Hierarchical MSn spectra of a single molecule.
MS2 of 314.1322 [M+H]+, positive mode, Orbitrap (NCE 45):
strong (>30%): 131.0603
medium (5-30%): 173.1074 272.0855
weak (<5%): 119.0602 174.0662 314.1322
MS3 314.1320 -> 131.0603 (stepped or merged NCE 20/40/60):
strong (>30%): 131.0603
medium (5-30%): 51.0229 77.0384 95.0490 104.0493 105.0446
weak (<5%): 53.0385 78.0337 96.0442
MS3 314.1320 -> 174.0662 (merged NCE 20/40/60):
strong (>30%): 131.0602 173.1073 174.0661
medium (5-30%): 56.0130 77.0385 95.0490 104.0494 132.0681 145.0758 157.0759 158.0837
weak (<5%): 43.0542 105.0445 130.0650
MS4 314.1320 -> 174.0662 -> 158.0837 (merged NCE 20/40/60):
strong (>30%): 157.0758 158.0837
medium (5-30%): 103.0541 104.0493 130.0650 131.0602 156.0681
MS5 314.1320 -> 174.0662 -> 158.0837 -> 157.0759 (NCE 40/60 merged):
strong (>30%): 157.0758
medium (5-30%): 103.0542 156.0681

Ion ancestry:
C17H20N3OS+ -(C9H13NOS)-> C8H7N2+
C17H20N3OS+ -(C8H12S)-> C9H8N3O+
Formula	C17H19N3OS
Name	N-{[1-(PROPAN-2-YL)-1H-1,3-BENZODIAZOL-5-YL]METHYL}-2-(THIOPHEN-3-YL)ACETAMIDE
Smiles	CC(C)n1cnc2cc(CNC(=O)Cc3ccsc3)ccc21
